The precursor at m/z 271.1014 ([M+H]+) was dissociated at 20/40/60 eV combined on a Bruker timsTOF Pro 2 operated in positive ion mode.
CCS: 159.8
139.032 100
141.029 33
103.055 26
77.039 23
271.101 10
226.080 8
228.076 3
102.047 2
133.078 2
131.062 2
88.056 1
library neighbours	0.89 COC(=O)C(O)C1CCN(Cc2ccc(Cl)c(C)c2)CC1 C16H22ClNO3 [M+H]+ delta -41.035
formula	C13H16ClFN2O
fragments	226.080 C12H14ClFN+, 103.055 C5H8FO+, 77.039 C6H5+
neutral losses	CH3NO (formamide (or NH3 + CO)) to 226.080
smiles	Cc1ccc(CN2CC(F)CC2C(N)=O)cc1Cl
